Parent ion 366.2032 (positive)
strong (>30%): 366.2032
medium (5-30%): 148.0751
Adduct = [M+H]+
Candidate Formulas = C11H24F5N7O (-0.9 ppm), C19H23N7O (-1.3 ppm), C17H32ClNO5 (-2.7 ppm); 19 CHNOPSFCl formulas within 5 ppm
Formula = C19H23N7O
Fragments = 148.0751 C9H10NO+
Smiles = C1CN(c2cc(C)n3cnnc3n2)CCN1C(=O)c1ccc(N(C)C)cc1
Name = N,N-DIMETHYL-4-(4-{5-METHYL-[1,2,4]TRIAZOLO[4,3-A]PYRIMIDIN-7-YL}PIPERAZINE-1-CARBONYL)ANILINE
Instrument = Orbitrap ID-X
Collision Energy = NCE 15%
